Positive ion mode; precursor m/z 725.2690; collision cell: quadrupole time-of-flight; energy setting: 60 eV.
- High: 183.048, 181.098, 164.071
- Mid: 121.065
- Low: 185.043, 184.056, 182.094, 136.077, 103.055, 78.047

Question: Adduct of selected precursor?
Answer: [2M+H]+
Question: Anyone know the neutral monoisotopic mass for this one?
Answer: 362.1300
Question: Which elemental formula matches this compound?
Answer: C18H22N2O4S
Question: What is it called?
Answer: 2-cyclopentyl-N-[1-(4-methanesulfonylphenyl)ethyl]-1,3-oxazole-4-carboxamide
Question: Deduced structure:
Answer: CC(NC(=O)c1coc(C2CCCC2)n1)c1ccc(S(C)(=O)=O)cc1
